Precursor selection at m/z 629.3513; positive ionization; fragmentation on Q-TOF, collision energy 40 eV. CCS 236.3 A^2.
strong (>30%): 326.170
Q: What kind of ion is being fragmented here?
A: [2M+Na]+
Q: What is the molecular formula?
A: C14H21N7O
Q: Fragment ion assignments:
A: 326.170 C14H21N7NaO+
